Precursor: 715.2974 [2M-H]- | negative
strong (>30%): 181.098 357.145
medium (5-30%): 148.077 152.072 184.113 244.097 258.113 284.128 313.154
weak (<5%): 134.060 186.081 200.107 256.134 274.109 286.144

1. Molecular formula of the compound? C19H22N2O5
2. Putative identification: 4-(2-{[4-(3-methyl-1,2-oxazol-5-yl)oxan-4-yl]carbamoyl}ethyl)benzoic acid
3. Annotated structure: o1nc(C)cc1C1(NC(=O)CCc2ccc(C(=O)O)cc2)CCOCC1
4. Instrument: Bruker timsTOF Pro 2
5. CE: 60 eV
6. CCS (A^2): 274.4
